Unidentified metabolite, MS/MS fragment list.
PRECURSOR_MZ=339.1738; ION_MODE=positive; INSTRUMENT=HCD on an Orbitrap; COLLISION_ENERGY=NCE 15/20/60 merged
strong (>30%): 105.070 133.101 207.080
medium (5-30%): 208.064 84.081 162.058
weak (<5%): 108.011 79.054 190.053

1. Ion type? [M+H]+
2. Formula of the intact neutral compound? C17H26N2O3S
3. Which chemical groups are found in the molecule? amide, sulfonamide, benzene ring, piperidine
4. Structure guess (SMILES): CCC(NC(=O)C1CCCN(S(C)(=O)=O)C1)c1ccc(C)cc1
